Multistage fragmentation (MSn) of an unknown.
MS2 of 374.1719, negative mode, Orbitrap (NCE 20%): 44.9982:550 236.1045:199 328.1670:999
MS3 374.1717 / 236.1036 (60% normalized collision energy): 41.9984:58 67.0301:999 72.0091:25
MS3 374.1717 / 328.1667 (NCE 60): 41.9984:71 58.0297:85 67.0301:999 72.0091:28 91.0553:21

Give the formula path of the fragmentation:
C19H24N3O5-, minus C8H10O2 gives C11H14N3O3-
C19H24N3O5-, minus CH2O2 gives C18H22N3O3-
Adduct: [M+HCOO]-
Formula: C18H23N3O3
Smiles: O=C(COCc1ccccc1)NC1CC(Cn2ccnc2)CC1O
